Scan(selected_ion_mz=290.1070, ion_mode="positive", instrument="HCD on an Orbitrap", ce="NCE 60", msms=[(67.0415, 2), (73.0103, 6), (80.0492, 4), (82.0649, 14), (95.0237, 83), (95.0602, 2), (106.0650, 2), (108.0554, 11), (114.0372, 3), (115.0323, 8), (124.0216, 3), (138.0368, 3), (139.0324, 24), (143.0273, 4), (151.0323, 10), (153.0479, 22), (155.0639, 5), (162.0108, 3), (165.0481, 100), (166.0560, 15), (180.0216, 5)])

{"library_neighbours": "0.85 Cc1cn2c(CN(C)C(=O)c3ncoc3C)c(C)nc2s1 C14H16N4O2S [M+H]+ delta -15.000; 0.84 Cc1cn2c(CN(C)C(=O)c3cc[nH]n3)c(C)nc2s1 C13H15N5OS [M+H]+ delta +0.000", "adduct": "[M+H]+", "formula": "C13H15N5OS", "smiles": "Cc1cn2c(CN(C)C(=O)c3cn[nH]c3)c(C)nc2s1"}
